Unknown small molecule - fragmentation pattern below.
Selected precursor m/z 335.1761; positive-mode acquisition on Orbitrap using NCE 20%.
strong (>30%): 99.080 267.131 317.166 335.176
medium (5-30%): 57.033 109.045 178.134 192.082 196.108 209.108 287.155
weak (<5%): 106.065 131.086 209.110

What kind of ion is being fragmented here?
[M+H]+
Exact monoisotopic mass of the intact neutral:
334.1693
Precursor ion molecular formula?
C18H24FN2O3+
Base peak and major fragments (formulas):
317.166 C18H22FN2O2+, 192.082 C11H11FNO+, 99.080 C6H11O+
Which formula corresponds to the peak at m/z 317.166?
C18H22FN2O2+
Losses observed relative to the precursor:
H2O (water) to 317.166
Notable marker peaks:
109.045 = fluorobenzyl
Empirical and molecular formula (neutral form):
C18H23FN2O3
IHD?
8
Can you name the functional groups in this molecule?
amide, lactam, benzene ring, aryl fluoride
Structure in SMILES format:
CC1(C(=O)NC2CCN(Cc3ccc(F)cc3)C2=O)CCCOC1
